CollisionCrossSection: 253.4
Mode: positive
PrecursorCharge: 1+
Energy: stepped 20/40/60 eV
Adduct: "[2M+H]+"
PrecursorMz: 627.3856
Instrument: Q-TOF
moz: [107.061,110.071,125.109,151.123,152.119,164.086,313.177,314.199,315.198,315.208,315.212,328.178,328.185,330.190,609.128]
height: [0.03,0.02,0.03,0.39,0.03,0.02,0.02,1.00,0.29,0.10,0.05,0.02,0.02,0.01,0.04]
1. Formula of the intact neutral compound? C17H23N5O
2. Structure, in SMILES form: CC(C)c1nc2c(n1C)CCN(CC(=O)Nc1cccnc1)C2
